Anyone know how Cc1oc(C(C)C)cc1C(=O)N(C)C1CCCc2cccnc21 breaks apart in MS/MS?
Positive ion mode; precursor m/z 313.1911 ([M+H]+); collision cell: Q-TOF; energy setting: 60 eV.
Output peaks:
- +++ over 30%: 132.0811 [C9H10N+] / 117.0577 [C8H7N+]
- ++ 5 to 30%: 151.0759 [C9H11O2+] / 130.0655 [C9H8N+] / 115.0548 [C9H7+] / 109.0290 [C6H5O2+] / 105.0703 [C8H9+] / 81.0704 [C6H9+] / 79.0547 [C6H7+]
- + up to 5%: 109.0651 [C7H9O+] / 91.0541 [C7H7+] / 90.0470 [C7H6+] / 77.0392 [C6H5+]
CCS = 180.3
